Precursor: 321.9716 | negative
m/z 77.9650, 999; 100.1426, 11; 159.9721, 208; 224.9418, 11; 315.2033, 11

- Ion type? [M-H]-
- Which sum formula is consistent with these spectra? C11H11Cl2NO4S
- Assign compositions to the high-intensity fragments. 77.9650 NO2S-
- Give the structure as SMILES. O=C(O)C1CC(NS(=O)(=O)c2ccc(Cl)cc2Cl)C1
- Exam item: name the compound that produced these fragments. 3-(2,4-dichlorobenzenesulfonamido)cyclobutane-1-carboxylic acid
- MS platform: Bruker timsTOF Pro 2
- Which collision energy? 60 eV
- CCS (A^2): 172.8
